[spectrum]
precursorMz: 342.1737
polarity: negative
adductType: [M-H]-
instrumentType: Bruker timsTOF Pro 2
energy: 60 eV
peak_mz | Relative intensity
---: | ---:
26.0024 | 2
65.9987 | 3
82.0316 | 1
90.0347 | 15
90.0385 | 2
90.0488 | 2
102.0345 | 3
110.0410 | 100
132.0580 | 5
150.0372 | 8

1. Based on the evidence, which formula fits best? C18H22FN5O
2. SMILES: Cc1ccc(N2CCCN(CC(=O)Nc3cccc(F)c3)CC2)nn1
3. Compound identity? N-(3-fluorophenyl)-2-[4-(6-methylpyridazin-3-yl)-1,4-diazepan-1-yl]acetamide
